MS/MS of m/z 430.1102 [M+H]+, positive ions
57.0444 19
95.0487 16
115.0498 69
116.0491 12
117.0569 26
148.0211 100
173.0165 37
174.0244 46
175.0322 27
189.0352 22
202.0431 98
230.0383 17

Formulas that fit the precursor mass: C18H19N7O2S2 (-2.9 ppm), C13H24Cl2F3N3O5 (-3.7 ppm), C14H20F4N5O2PS (+4.1 ppm); 125 CHNOPSFCl formulas within 5 ppm. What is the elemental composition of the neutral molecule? C18H19N7O2S2. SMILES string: CNC(=O)NC(=O)CSc1nnc(CSc2ccc(C)nn2)n1-c1ccccc1. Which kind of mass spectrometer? Orbitrap ID-X. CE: NCE 60.
